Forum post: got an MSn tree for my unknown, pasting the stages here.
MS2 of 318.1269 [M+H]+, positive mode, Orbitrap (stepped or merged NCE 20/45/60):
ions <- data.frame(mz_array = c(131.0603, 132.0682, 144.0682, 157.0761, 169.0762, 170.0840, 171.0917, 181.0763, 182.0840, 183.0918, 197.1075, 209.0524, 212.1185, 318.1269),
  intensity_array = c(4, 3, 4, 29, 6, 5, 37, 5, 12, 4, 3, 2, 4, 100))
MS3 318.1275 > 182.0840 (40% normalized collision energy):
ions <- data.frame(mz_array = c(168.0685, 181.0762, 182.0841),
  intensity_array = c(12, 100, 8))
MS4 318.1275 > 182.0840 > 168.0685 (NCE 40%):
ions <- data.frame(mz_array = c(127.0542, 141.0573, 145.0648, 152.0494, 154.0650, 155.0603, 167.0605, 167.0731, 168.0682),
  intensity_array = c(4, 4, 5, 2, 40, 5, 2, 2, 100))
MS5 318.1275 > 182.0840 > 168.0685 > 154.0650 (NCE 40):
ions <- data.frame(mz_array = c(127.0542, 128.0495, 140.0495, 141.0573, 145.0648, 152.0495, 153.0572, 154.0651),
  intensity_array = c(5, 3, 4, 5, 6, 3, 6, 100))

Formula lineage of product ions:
C16H20N3O2S+ -(C4H10NO2S)-> C12H10N2+ -(CH2)-> C11H8N2+ -(N)-> C11H8N+
FORMULA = C16H19N3O2S
SMILES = O=S(=O)(C1CC1)N1CCC(c2ccc3cccnc3n2)CC1
